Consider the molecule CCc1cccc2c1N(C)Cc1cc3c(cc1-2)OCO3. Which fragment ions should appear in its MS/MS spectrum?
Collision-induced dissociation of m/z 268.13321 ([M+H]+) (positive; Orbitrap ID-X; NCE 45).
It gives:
157.08873:4 181.08882:24 182.09664:14 195.08084:4 195.10440:5 208.07614:4 209.08378:58 210.09174:30 210.12804:46 223.09960:15 224.07098:19 225.07879:5 238.08716:12 238.12296:51 239.09446:100 240.10221:15 252.10228:96 253.10981:21 268.13251:8
